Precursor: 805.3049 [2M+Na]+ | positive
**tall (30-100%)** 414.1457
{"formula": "C19H25N3O4S", "instrument": "Bruker timsTOF Pro 2", "collision_energy": "20 eV", "ccs": "260.8"}
